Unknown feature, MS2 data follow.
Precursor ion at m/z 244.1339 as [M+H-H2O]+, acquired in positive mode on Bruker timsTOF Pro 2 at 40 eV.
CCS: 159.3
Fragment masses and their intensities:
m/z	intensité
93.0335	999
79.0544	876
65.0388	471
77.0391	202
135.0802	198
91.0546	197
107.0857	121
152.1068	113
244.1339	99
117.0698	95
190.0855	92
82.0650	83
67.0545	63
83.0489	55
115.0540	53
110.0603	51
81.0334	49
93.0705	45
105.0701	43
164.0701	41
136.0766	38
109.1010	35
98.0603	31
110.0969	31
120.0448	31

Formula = C15H19NO3
Smiles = O=C(NC1CC2(C(=O)O)CC12)C1C2C3CCC(C3)C12
